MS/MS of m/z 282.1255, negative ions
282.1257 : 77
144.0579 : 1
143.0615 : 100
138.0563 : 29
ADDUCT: [M-H]-
FORMULA: C16H17N3O2
FRAGMENTS: 143.0615 C9H7N2-, 138.0563 C7H8NO2-
GROUPS: amide, benzene ring, pyridine
SMILES: c1cccc2ncc(NC(=O)CNC(=O)C3(C)CC3)cc12
INSTRUMENT: Bruker timsTOF Pro 2
COLLISION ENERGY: 20 eV
CCS: 173.0
